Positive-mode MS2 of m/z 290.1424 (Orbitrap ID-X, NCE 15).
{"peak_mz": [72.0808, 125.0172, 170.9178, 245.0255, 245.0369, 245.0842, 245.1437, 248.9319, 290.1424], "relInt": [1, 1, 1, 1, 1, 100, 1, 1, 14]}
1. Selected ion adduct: [M+H]+
2. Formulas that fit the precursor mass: C11H17F2N5O2 (+0.3 ppm), C16H20ClN3 (+1.9 ppm), C13H21ClFN3O (-2.1 ppm); 11 CHNOPSFCl formulas within 5 ppm
3. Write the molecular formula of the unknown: C16H20ClN3
4. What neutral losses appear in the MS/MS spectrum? C2H7N (dimethylamine or ethylamine) to 245.0842
5. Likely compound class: Benzenoids > Benzene and substituted derivatives > Benzylamines
6. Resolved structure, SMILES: c1cc(CN(CCN(C)C)c2ccccn2)ccc1Cl
7. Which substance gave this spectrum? Chloropyramine
